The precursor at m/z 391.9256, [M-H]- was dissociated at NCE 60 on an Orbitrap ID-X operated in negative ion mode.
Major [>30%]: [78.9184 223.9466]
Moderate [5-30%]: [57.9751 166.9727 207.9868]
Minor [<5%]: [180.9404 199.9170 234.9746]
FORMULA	C15H9BrClN3OS
SMILES	O=C(Nc1nc(-c2ccc(Cl)cc2)cs1)c1cncc(Br)c1
NAME	5-bromo-N-[4-(4-chlorophenyl)-1,3-thiazol-2-yl]nicotinamide
